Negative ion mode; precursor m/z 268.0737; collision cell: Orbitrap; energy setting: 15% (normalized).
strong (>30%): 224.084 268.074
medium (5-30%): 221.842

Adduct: [M-H]-
Candidate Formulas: C7H17ClN5O2P (+0.5 ppm), C13H16ClNO3 (-3.3 ppm), C14H11N3O3 (+3.5 ppm); 10 CHNOPSFCl formulas within 5 ppm
Formula: C13H16ClNO3
Precursor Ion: C13H15ClNO3-
Groups: carboxylic acid, amide, benzene ring, aryl chloride
Smiles: CC(C)(C)C(=O)NCc1ccc(Cl)c(C(=O)O)c1
